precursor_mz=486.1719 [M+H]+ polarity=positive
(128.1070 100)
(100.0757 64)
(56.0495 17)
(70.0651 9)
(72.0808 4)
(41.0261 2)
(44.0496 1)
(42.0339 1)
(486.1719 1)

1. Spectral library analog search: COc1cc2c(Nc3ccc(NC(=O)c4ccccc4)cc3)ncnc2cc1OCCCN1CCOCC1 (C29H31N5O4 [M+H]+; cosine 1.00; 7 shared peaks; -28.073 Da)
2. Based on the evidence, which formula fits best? C24H25ClFN5O3
3. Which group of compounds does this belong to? Diazanaphthalenes / Benzodiazines
4. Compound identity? Canertinib
5. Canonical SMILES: C=CC(=O)Nc1cc2c(Nc3ccc(F)c(Cl)c3)ncnc2cc1OCCCN1CCOCC1
6. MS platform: Orbitrap ID-X, MSn scans merged into one pseudo-MS2
7. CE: NCE 20/30/40/60 merged
